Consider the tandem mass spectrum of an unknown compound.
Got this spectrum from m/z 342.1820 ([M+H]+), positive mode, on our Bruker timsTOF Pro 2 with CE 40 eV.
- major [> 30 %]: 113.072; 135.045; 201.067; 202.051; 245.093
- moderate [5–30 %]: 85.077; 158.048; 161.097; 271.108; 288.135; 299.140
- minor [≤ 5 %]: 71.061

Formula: C19H23N3O3
Smiles: COc1ccccc1-c1cc(C(=O)N2CCN(CC3CC3)CC2)no1
